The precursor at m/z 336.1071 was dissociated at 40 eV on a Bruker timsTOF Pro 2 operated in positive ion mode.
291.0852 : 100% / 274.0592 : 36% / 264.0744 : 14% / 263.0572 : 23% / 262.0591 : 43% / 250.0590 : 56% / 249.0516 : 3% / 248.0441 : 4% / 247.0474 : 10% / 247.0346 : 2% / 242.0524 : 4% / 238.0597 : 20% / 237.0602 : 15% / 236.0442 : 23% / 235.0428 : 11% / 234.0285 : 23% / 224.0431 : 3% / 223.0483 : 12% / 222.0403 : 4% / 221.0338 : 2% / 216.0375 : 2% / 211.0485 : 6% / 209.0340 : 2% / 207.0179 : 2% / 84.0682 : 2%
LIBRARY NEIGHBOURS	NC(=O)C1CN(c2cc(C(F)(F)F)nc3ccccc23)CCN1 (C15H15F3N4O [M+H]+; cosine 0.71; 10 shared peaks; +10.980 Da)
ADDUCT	[M+H]+
CANDIDATE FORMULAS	C15H12F3N5O (+1.3 ppm), C8H19ClFN5O6 (-2.9 ppm), C9H22FN3O5S2 (+4.0 ppm), C10H23FNO6PS (+9.1 ppm); 73 CHNOPSFCl formulas within 10 ppm
FORMULA	C15H12F3N5O
RDBE	11
SMILES	N#Cc1cnc2c(F)c(F)c(F)cc2c1N1CCNC(C(N)=O)C1
